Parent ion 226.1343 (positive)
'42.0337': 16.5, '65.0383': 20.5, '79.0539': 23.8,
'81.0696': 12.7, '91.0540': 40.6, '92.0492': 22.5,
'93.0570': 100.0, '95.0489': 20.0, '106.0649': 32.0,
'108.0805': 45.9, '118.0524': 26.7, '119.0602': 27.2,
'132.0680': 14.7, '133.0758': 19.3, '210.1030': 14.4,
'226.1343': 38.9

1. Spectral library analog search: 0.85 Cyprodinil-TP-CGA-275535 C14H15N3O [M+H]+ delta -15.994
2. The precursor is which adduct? [M+H]+
3. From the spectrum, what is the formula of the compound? C14H15N3
4. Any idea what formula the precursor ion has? C14H16N3+
5. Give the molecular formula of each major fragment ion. 119.0602 C7H7N2+; 118.0524 C7H6N2+; 93.0570 C6H7N+
6. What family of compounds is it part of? Aniline and substituted anilines
7. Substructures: aniline nitrogen; benzene ring; pyrimidine
8. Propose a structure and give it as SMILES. Cc1cc(C2CC2)nc(Nc2ccccc2)n1
9. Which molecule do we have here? Cyprodinil
10. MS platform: Orbitrap ID-X
11. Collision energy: NCE 60
